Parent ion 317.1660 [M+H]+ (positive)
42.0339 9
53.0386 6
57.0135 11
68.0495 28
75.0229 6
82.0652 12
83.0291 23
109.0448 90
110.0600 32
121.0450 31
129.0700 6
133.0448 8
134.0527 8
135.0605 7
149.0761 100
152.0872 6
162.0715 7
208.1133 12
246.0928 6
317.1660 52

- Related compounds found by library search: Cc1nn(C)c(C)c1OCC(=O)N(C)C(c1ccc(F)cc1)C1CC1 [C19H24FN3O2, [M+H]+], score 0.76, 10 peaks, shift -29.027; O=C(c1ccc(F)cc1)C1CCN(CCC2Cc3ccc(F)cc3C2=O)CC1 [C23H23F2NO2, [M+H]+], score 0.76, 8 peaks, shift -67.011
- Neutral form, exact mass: 316.1587
- Elemental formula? C18H21FN2O2
- Key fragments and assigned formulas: 149.0761 C10H10F+; 110.0600 C6H8NO+; 109.0448 C7H6F+
- Notes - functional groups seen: amide, benzene ring, aryl fluoride
- Candidate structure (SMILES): Cc1noc(C)c1CN(C)C(=O)C1(c2cccc(F)c2)CCC1
- Which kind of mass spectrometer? Orbitrap ID-X, MSn scans merged into one pseudo-MS2
- Collision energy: NCE 20/30/40/60 merged
